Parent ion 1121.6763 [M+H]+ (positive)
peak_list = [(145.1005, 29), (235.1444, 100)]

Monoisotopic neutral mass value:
1120.6698
What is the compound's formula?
C62H84N14O6
What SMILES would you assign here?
CNC(C)C(=O)NC1CCCCC2CCC(C(=O)NC(c3ccccc3)c3cn(CCCCc4ccc(CCCCn5cc(C(NC(=O)C6CCC7CCCCC(NC(=O)C(C)NC)C(=O)N76)c6ccccc6)nn5)cc4)nn3)N2C1=O
Instrument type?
Orbitrap ID-X
Which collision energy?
30% (normalized)
